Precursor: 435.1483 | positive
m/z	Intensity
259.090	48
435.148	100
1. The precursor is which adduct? [M+H]+
2. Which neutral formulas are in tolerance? C21H24F2N4S2 (0.0 ppm), C23H22N4O3S (-0.5 ppm), C19H21F2N6O2P (-4.9 ppm); 111 CHNOPSFCl formulas within 5 ppm
3. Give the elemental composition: C23H22N4O3S
4. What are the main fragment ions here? 259.090 C14H15N2OS+
5. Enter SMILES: COc1ccc2c(=O)n(CC3CCN(C(=O)c4nc5ccccc5s4)CC3)cnc2c1
6. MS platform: Orbitrap ID-X
7. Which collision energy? NCE 20
